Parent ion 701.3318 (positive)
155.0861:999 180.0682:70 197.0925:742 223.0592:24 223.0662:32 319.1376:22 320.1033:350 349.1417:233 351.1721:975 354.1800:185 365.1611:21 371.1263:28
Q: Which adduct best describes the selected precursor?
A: [2M+H]+
Q: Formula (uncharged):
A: C21H22N2O3
Q: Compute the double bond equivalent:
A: 12
Q: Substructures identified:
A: ester; amide; methoxy; benzene ring
Q: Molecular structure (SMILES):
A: COC(=O)c1[nH]c(C)c(C(=O)NC(C)c2ccc3ccccc3c2)c1C
Q: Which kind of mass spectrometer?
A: Bruker timsTOF Pro 2
Q: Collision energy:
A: 40 eV
Q: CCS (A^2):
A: 255.1
